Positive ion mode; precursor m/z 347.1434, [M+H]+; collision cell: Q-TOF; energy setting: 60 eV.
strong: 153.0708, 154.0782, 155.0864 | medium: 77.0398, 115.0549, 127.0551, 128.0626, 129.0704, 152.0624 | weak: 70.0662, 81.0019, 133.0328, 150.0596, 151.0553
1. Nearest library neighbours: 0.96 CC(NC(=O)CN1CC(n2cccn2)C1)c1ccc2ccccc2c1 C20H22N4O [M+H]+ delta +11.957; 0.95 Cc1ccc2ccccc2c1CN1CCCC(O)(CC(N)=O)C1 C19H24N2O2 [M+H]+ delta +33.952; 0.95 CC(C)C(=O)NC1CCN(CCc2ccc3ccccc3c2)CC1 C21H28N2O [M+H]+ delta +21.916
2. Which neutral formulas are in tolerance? C8H18ClF3N10 (+1.4 ppm), C16H16F2N6O (+2.2 ppm), C18H22N2O3S (+2.9 ppm), C19H15FN6 (+5.5 ppm), C11H16F6N6 (+6.0 ppm); 79 CHNOPSFCl formulas within 10 ppm
3. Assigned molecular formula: C18H22N2O3S
4. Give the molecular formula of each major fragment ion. 155.0864 C12H11+, 154.0782 C12H10+, 153.0708 C12H9+, 129.0704 C10H9+, 127.0551 C10H7+
5. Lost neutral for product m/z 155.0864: C6H12N2O3S
6. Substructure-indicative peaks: 77.0398 = phenyl; 70.0662 = pyrrolinium (proline/pyrrolidine immonium)
7. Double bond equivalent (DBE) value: 9
8. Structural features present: sulfone, urea, benzene ring, pyrrolidine
9. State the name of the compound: 3-methanesulfonyl-N-[1-(naphthalen-2-yl)ethyl]pyrrolidine-1-carboxamide
10. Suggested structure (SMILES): CC(NC(=O)N1CCC(S(C)(=O)=O)C1)c1ccc2ccccc2c1
